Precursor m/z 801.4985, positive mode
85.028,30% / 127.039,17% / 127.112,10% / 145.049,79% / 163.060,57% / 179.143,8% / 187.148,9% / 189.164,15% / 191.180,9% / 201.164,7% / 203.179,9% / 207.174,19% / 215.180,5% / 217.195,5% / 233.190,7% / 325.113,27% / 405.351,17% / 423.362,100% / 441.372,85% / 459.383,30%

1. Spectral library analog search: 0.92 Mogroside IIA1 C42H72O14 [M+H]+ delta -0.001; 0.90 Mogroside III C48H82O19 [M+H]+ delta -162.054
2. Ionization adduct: [M+H]+
3. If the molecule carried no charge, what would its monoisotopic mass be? 800.4922
4. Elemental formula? C42H72O14
5. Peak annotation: 441.372 C30H49O2+; 423.362 C30H47O+; 145.049 C6H9O4+
6. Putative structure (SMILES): C1(O)C(CO)OC(OC2C(OC(CCC(C)C3CCC4(C)C5CC=C6C(CCC(O)C6(C)C)C5(C)C(O)CC34C)C(C)(C)O)OC(CO)C(O)C2O)C(O)C1O
7. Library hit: Mogroside II-A
8. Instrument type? Orbitrap ID-X
9. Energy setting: NCE 20%
